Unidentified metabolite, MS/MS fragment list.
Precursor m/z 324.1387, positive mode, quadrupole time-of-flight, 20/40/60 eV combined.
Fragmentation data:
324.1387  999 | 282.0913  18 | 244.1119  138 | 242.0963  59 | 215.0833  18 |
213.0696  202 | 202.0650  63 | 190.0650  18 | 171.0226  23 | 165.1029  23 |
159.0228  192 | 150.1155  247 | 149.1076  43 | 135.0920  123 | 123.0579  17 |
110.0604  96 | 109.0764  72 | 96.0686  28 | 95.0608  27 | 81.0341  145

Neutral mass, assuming [M+H]+: 324.1387 - 1.0073 = 323.1314 Da.
Against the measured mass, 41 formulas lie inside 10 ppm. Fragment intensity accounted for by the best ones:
C12H22FN3O4S -0.3 ppm, 98%
C15H21N3O3S +3.3 ppm, 98%
C9H22N7O2PS +6.5 ppm, 89%
Rather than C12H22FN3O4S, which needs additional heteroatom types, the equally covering C15H21N3O3S is selected (+3.3 ppm, RDBE 7).
Interpreting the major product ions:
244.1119 C10H18N3O2S+, loss of C5H4O
242.0963 C10H16N3O2S+, loss of C5H6O
213.0696 C9H13N2O2S+, loss of C6H9NO
150.1155 C9H14N2+, loss of C6H8NO3S
149.1076 C9H13N2+, loss of C6H9NO3S
135.0920 C8H11N2+, loss of C7H11NO3S
110.0604 C6H8NO+, loss of C9H14N2O2S
109.0764 C6H9N2+, loss of C9H13NO3S
81.0341 C5H5O+, loss of C10H17N3O2S
Answer: 1-(but-3-en-1-yl)-N-[(furan-2-yl)methyl]-N,3,5-trimethyl-1H-pyrazole-4-sulfonamide; C15H21N3O3S; c1(C)c(S(=O)(=O)N(C)Cc2ccco2)c(C)nn1CCC=C
